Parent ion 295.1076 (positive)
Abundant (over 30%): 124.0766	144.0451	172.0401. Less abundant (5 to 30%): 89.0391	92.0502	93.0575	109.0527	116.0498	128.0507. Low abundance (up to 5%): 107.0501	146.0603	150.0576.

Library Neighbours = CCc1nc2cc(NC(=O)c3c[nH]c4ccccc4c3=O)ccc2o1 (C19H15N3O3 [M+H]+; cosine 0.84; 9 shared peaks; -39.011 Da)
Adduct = [M+H]+
Neutral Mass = 294.1004
Formula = C17H14N2O3
Fragments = 172.0401 C10H6NO2+, 144.0451 C9H6NO+, 124.0766 C7H10NO+
Smiles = COc1cccc(NC(=O)c2c[nH]c(=O)c3ccccc23)c1
Instrument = Bruker timsTOF Pro 2
Collision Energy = 40 eV
Ccs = 170.1
